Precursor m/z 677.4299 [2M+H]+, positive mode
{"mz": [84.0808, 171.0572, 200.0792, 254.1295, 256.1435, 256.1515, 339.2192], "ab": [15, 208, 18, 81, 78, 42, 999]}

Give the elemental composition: C20H26N4O. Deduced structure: O=C(c1ccn(-c2ccccc2)n1)N1CCC(N2CCCCC2)CC1. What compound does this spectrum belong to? 1'-(1-phenyl-1H-pyrazole-3-carbonyl)-1,4'-bipiperidine. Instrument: Bruker timsTOF Pro 2. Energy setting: stepped 20/40/60 eV. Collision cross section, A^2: 259.4.
